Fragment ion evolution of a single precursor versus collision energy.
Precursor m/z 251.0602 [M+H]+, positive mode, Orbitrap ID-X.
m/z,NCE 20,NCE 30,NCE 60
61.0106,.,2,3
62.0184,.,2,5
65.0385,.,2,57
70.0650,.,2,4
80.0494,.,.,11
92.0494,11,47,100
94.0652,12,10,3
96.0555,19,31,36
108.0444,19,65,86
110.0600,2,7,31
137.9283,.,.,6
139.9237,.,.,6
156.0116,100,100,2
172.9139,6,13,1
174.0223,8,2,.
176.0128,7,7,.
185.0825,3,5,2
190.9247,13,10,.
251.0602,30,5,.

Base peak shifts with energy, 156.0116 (C6H6NO2S+) first, then 92.0494 (C6H6N+) at the top of the ramp.
Question: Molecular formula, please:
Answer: C10H10N4O2S
Question: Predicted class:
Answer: Benzenoids > Benzene and substituted derivatives > Benzenesulfonamides
Question: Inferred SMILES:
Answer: c1ccnc(NS(=O)(=O)c2ccc(N)cc2)n1
Question: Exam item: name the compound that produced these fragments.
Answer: sulfadiazine
